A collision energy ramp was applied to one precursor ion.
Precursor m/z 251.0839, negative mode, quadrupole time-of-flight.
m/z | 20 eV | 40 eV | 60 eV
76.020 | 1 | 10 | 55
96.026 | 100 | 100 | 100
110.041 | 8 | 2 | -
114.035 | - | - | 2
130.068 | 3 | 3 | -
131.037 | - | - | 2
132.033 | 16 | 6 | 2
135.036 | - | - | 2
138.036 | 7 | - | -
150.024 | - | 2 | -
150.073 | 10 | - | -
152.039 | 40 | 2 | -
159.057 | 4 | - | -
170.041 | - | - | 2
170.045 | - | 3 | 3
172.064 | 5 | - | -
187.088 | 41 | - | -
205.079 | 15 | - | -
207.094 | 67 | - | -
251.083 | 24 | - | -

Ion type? [M-H]-. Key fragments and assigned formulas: 207.094 C11H12FN2O-; 205.079 C11H10FN2O-; 187.088 C11H11N2O-; 152.039 C7H5FN2O-; 132.033 C7H4N2O-; 96.026 C5H3FN-. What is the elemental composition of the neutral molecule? C12H13FN2O3. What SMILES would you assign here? O=C(O)CN(CC1CC1)C(=O)c1cncc(F)c1. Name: 2-[N-(cyclopropylmethyl)-1-(5-fluoropyridin-3-yl)formamido]acetic acid.
